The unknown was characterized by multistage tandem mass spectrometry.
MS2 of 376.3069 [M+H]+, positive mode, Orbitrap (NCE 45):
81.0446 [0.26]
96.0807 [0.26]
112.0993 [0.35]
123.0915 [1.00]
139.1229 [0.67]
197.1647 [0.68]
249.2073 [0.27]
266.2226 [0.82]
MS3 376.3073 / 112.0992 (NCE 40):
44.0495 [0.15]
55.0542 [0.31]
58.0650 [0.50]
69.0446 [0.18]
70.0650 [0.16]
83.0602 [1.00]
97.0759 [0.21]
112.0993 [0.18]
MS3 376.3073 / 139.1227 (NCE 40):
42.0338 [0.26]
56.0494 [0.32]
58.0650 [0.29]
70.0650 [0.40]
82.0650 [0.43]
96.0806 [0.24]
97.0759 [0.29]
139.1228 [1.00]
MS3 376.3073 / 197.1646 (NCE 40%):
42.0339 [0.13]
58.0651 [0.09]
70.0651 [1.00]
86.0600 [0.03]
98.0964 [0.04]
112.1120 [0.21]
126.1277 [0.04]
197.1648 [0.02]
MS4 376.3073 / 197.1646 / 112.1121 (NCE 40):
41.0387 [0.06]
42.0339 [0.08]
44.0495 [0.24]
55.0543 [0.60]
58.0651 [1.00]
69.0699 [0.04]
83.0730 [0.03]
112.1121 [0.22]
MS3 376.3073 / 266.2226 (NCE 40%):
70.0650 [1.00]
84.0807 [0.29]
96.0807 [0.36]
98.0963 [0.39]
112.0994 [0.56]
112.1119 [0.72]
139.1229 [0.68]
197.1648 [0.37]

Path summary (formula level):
C21H38N5O+, minus C15H26N3O gives C6H12N2+
C21H38N5O+, minus C13H23N3O gives C8H15N2+
C21H38N5O+, minus C10H17N3 gives C11H21N2O+, minus C4H7NO gives C7H14N+
C21H38N5O+, minus C6H10N2 gives C15H28N3O+
Q: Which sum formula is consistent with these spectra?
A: C21H37N5O
Q: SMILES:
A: CC(C(=O)N1CCCCCC1)N1CCCN(Cc2nccn2C(C)C)CC1
